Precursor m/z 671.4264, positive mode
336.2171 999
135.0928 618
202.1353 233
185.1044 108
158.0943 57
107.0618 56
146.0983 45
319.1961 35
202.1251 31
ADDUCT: [2M+H]+
FORMULA: C20H25N5
SMILES: CC(Nc1cnn(-c2cc(C)ccc2C)c1C)c1cc2n(n1)CCC2
NAME: 1-(2,5-dimethylphenyl)-5-methyl-N-(1-{4H,5H,6H-pyrrolo[1,2-b]pyrazol-2-yl}ethyl)-1H-pyrazol-4-amine
INSTRUMENT: Bruker timsTOF Pro 2
COLLISION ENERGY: 20/40/60 eV combined
